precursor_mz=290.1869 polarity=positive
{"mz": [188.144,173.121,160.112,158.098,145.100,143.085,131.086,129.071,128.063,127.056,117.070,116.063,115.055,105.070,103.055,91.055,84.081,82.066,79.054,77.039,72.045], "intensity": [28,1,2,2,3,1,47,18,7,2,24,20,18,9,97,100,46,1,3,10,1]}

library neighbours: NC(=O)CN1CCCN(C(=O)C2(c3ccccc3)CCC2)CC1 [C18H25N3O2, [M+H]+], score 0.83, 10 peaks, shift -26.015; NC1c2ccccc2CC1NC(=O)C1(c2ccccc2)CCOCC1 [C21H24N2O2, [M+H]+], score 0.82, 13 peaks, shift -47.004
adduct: [M+H]+
candidate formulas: C13H24FN3O3 (-1.9 ppm), C16H23N3O2 (+2.1 ppm), C15H28ClNO2 (-4.3 ppm), C13H27N3O2S (-9.6 ppm); 9 CHNOPSFCl formulas within 10 ppm
formula: C16H23N3O2
fragments: 131.086 C10H11+, 103.055 C8H7+, 91.055 C7H7+
name: 3-methyl-1-[2-(4-phenylpiperidin-1-yl)propanoyl]urea
smiles: CNC(=O)NC(=O)C(C)N1CCC(c2ccccc2)CC1
instrument: Bruker timsTOF Pro 2
collision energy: 60 eV
ccs: 171.4
